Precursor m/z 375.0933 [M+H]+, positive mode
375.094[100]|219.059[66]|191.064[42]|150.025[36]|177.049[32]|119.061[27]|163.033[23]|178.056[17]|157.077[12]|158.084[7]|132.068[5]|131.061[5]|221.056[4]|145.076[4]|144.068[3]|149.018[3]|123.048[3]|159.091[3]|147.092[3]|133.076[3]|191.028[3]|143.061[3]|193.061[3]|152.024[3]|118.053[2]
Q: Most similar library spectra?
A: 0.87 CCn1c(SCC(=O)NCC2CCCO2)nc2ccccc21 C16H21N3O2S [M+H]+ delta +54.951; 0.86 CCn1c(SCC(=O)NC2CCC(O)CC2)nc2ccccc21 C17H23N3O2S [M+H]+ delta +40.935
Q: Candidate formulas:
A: C11H20ClF5N2O2S (+1.6 ppm), C17H15FN4O3S (+3.0 ppm), C14H25ClFO4PS (-6.3 ppm), C19H16ClFN2O3 (+7.2 ppm), C15H23N2O3PS2 (-7.3 ppm); 153 CHNOPSFCl formulas within 10 ppm
Q: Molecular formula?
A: C17H15FN4O3S
Q: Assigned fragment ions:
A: 178.056 C9H10N2S+, 150.025 C7H6N2S+, 132.068 C8H8N2+, 131.061 C8H7N2+, 119.061 C7H7N2+
Q: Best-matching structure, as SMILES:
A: c1ccc2nc(SCC(=O)Nc3cc([N+](=O)[O-])ccc3F)n(CC)c2c1
Q: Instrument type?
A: Bruker timsTOF Pro 2
Q: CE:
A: stepped 20/40/60 eV
Q: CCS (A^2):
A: 189.7
